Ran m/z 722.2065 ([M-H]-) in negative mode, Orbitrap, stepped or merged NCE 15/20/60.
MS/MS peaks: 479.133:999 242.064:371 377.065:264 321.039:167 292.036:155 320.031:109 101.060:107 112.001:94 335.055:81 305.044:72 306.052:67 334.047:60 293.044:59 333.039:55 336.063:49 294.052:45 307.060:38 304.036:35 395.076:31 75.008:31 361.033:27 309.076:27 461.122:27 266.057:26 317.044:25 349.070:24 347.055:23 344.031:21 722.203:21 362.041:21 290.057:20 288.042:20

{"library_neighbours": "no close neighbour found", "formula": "C34H36F3NO13", "fragments": "112.001 C2HF3NO-, 101.060 C5H9O2-", "groups": "ester, amide, ketone, phenol, alcohol, methoxy, benzene ring", "name": "Valrubicin", "smiles": "CCCCC(=O)OCC(=O)C1(O)Cc2c(O)c3c(c(O)c2C(OC2CC(NC(=O)C(F)(F)F)C(O)C(C)O2)C1)C(=O)c1c(OC)cccc1C3=O"}
